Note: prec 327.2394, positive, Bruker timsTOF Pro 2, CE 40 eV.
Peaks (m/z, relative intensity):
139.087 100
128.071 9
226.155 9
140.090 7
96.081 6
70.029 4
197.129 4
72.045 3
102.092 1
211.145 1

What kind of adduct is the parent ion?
[M+H]+
Precursor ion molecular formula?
C16H31N4O3+
So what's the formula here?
C16H30N4O3
Suggested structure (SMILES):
CCCNC(=O)CN1CCC(NC(=O)N2CCOCC2C)CC1
So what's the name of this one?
(3R)-3-methyl-N-{1-[(propylcarbamoyl)methyl]piperidin-4-yl}morpholine-4-carboxamide
